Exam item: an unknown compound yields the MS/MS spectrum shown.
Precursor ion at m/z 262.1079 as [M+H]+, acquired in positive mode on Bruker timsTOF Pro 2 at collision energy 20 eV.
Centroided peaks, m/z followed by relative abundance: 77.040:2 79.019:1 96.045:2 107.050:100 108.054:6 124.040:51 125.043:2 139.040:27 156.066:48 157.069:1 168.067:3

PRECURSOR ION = C14H16NO4+
DIAGNOSTIC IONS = 107.050 = hydroxybenzyl
FORMULA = C14H15NO4
RDBE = 8
SMILES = COCc1ccc(C(=O)NCc2ccc(O)cc2)o1
